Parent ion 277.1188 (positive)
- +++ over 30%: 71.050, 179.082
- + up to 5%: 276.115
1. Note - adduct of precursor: [M+H]+
2. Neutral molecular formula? C14H16N2O4
3. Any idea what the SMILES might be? COc1cc(OC)cc(-c2noc(C3CCCO3)n2)c1
4. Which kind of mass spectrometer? Bruker timsTOF Pro 2
5. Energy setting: 20 eV
6. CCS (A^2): 164.9
